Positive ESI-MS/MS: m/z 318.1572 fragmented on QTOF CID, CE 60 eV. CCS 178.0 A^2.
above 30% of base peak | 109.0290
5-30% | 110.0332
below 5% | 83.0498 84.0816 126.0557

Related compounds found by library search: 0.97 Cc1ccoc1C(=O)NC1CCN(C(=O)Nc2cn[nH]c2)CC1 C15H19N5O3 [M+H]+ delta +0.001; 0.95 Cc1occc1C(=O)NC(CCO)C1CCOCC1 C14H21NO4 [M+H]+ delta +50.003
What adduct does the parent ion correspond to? [M+H]+
What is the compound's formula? C15H19N5O3
What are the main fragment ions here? 109.0290 C6H5O2+
Can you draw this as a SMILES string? Cc1ccc(C(=O)NC2CCN(C(=O)Nc3cn[nH]c3)CC2)o1
